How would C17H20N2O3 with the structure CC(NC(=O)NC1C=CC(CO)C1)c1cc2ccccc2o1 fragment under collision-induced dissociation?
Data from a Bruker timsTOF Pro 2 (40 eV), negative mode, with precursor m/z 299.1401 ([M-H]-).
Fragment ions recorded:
<pre>
95.0248; 44 (C4H3N2O-)
96.0327; 485 (C4H4N2O-)
97.0406; 503 (C4H5N2O-)
119.0494; 597 (C8H7O-)
160.0766; 1000 (C10H10NO-)
186.0595; 46
193.0994; 236
</pre>
CCS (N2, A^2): 168.3
